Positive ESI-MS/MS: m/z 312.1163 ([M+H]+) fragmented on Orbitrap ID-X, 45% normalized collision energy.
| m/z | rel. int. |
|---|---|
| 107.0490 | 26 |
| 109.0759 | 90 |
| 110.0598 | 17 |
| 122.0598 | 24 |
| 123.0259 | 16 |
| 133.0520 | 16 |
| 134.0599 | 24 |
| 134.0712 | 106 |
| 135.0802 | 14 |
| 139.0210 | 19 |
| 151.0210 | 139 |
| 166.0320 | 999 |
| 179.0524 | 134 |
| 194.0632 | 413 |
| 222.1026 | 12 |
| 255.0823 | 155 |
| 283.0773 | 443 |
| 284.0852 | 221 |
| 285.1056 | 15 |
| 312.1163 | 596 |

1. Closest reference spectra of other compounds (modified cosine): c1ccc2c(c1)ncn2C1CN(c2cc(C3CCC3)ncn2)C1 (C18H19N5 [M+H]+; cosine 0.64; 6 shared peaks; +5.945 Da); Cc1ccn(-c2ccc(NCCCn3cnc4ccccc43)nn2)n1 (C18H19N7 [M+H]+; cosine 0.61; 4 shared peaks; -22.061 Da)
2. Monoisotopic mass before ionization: 311.1092
3. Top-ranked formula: C17H17N3OS
4. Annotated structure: CCOc1ccc(-c2csc(Nc3cc(C)ccn3)n2)cc1
